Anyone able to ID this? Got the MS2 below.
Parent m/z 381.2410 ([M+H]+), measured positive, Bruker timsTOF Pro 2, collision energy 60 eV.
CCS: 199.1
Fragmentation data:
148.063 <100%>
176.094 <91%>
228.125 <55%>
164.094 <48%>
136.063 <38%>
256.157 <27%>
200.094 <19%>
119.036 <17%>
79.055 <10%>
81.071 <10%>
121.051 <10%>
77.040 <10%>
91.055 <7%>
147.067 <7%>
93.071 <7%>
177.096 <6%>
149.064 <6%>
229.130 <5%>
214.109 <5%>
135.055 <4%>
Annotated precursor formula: C21H29N6O+. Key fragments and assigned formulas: 228.125 C12H14N5+; 176.094 C8H10N5+; 148.063 C6H6N5+. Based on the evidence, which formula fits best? C21H28N6O. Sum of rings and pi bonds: 11. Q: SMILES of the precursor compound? N(C(=O)C1CC1C1CC1)C12CCCC1N(c1ncnc3c1ncn3CC)CC2.
